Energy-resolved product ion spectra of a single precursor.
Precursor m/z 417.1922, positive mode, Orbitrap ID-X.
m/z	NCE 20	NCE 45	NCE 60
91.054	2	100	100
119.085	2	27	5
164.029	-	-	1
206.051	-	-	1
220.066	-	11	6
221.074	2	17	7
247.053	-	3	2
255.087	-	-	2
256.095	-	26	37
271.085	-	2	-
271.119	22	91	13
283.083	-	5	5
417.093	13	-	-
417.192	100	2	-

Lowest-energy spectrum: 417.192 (C24H25N4O3+) on top. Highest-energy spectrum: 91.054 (C7H7+) on top.
Adduct	[M+H]+
Fragments	271.119 C14H15N4O2+, 91.054 C7H7+
Formula	C24H24N4O3
Smiles	CCC(C(=O)Nc1cc(-c2cn3nc(OC)ccc3n2)ccc1OC)c1ccccc1
